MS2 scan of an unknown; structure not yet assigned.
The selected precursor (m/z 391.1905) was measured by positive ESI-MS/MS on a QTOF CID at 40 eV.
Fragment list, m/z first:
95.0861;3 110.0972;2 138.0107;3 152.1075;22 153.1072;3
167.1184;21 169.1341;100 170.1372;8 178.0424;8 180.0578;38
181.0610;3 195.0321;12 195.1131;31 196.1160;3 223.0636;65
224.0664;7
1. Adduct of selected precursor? [M+H]+
2. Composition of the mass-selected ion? C20H28ClN4O2+
3. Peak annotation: 223.0636 C11H12ClN2O+; 180.0578 C10H11ClN+; 169.1341 C9H17N2O+
4. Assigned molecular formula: C20H27ClN4O2
5. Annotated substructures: lactam, aniline nitrogen, urea, benzene ring, piperidine, pyrrolidine, aryl chloride
6. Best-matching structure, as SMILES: C1CN(c2ccc(Cl)cc2)CC1NC(=O)N1CCC2(CCN(C)C2=O)CC1
